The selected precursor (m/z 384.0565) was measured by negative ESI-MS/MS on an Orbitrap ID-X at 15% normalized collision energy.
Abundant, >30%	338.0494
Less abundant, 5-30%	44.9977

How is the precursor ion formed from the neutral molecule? [M+HCOO]-. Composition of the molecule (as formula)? C14H18BrN3O2. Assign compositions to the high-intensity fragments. 338.0494 C14H17BrN3O2-. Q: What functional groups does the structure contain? amide; tertiary amine; benzene ring; piperidine; aryl bromide. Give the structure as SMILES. NC(=O)C1CCN(CC(=O)Nc2ccc(Br)cc2)CC1.
